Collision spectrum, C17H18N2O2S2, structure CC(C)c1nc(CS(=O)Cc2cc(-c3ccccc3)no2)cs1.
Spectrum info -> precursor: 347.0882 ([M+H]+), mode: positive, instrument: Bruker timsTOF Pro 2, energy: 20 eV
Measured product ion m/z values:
140.0540 (77, C7H10NS+), 141.0617 (100, C7H11NS+), 158.0643 (3), 189.0288 (87, C7H11NOS2+), 329.0784 (7, C17H17N2OS2+), 347.0894 (28, C17H19N2O2S2+)
Ion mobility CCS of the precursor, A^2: 170.6
